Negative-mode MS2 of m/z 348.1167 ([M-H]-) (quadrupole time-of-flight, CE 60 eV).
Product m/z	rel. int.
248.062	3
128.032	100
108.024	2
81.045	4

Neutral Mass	349.1238
Precursor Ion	C17H16F2N3O3-
Fragments	128.032 C6H4F2N-, 81.045 C4H5N2-
Formula	C17H17F2N3O3
Rdbe	10
Groups	amide, methoxy, benzene ring, pyridine, aryl fluoride
Smiles	COc1cccc(CC(=O)N(C)CC(=O)Nc2cc(F)cc(F)c2)n1
